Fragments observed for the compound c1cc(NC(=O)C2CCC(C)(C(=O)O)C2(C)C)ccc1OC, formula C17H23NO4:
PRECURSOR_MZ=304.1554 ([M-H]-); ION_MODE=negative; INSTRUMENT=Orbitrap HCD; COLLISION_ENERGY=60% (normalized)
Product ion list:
97.065 [28]
106.029 [27]
107.037 [966]
122.060 [49]
134.024 [1000]
137.096 [55]
245.141 [179]
